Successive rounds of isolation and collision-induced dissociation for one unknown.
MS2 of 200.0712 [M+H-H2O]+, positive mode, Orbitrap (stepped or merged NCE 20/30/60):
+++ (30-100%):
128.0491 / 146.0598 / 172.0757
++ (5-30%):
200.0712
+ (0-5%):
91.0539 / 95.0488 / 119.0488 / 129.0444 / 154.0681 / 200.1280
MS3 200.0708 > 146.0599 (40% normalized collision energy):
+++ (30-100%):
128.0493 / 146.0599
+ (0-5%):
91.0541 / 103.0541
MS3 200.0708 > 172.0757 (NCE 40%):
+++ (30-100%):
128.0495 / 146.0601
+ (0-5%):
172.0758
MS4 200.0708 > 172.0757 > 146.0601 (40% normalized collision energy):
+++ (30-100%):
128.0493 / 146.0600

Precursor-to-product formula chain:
C12H10NO2+ -(C3H2O)-> C9H8NO+
C12H10NO2+ -(CO)-> C11H10NO+ -(C2H2)-> C9H8NO+
- Top-ranked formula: C12H11NO3
- Propose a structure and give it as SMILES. CC(C(=O)O)n1ccc2ccccc2c1=O
